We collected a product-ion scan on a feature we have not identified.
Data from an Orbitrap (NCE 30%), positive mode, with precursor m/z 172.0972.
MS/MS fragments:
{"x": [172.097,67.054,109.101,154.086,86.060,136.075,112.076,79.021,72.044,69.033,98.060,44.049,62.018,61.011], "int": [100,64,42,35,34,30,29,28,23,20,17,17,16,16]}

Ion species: [M+H-H2O]+
Anyone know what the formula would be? C8H15NO4
Deduced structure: OC1CN2CCC(O)C2C(O)C1O
Which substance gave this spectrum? castanospermine
